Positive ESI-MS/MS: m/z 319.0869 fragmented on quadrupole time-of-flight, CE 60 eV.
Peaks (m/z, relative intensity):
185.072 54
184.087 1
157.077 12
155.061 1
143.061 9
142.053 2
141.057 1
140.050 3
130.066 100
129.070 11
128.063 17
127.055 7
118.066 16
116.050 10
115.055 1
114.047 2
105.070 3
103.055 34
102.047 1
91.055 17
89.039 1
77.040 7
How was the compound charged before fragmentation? [M+H]+
Formula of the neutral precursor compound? C14H14N4O3S
Resolved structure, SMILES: Cc1ccc(-c2cc(-c3nc(CS(C)(=O)=O)no3)[nH]n2)cc1
Name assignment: 3-(methanesulfonylmethyl)-5-[3-(4-methylphenyl)-1H-pyrazol-5-yl]-1,2,4-oxadiazole
